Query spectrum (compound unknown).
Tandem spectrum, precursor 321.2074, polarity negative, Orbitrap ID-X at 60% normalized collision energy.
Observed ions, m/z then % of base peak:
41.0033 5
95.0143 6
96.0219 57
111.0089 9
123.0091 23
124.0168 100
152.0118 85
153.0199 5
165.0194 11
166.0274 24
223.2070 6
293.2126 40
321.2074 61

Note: [M-H]- assumed; M = 321.2074 + 1.0073 = 322.2147 Da.
Accurate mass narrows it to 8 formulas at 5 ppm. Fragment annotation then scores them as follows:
C19H30O4 +0.8 ppm, 100%
C12H30N6O2S -1.3 ppm, 29%
C17H32F2OS +1.5 ppm, 82%
C14H31ClN4O2 +3.5 ppm, 18%
C13H31N4O3P +4.0 ppm, 45%
Anyone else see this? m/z 96.0219 fits C5H4O2- from C19H30O4 but nothing from C17H32F2OS.
Result: C19H30O4 explains the most MS/MS signal at +0.8 ppm, RDBE 5.
Subformula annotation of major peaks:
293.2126 C18H29O3-, loss of carbon monoxide (CO)
223.2070 C15H27O-, loss of C4H2O3
166.0274 C8H6O4-, loss of C11H23
165.0194 C8H5O4-, loss of C11H24
152.0118 C7H4O4-, loss of C12H25
124.0168 C6H4O3-, loss of C13H25O
123.0091 C6H3O3-, loss of C13H26O
111.0089 C5H3O3-, loss of C14H26O
96.0219 C5H4O2-, loss of C14H25O2
It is Rapanone, C19H30O4; SMILES string CCCCCCCCCCCCCC1=C(O)C(=O)C=C(O)C1=O.
NP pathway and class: Polyketides > Aromatic polyketides
